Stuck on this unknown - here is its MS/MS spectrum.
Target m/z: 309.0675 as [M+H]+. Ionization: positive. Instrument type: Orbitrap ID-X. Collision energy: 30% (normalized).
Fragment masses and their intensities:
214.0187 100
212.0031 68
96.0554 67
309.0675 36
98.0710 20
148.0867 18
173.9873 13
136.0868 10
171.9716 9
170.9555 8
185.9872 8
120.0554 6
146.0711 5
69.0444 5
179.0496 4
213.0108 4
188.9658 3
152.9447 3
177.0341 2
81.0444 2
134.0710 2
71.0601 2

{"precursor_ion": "C14H15Cl2N4+", "fragments": "214.0187 C10H10Cl2N+; 212.0031 C10H8Cl2N+; 96.0554 C4H6N3+", "formula": "C14H14Cl2N4", "rdbe": "9", "groups": "aniline nitrogen, benzene ring, pyrrolidine, aryl chloride", "smiles": "Clc1ccc(N2CCC(Nc3cnccn3)C2)cc1Cl"}
